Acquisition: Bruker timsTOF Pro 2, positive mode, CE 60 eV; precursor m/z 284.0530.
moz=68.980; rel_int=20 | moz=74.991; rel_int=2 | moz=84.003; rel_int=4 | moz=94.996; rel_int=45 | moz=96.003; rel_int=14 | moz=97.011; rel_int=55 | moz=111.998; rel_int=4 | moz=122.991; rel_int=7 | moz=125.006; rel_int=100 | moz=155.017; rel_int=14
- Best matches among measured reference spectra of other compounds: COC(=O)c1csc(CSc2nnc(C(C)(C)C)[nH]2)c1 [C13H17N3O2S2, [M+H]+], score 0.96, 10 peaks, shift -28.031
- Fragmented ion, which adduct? [M+H]+
- Which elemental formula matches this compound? C11H13N3O2S2
- Predicted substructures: ester, methoxy, thioether, thiophene
- Structure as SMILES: c1(CC)nnc(SCc2cc(C(=O)OC)cs2)[nH]1
